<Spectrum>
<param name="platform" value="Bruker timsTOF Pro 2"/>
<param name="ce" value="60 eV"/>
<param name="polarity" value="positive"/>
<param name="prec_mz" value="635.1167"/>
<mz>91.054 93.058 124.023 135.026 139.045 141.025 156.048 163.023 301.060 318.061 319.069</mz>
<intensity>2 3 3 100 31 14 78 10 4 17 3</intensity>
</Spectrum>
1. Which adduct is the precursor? [2M+H]+
2. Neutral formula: C16H15NO2S2
3. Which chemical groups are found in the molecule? amide; thioether; benzene ring
4. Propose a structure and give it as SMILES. CS(=O)c1ccc(NC(=O)C2CSc3ccccc32)cc1
5. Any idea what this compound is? N-(4-methanesulfinylphenyl)-2,3-dihydro-1-benzothiophene-3-carboxamide
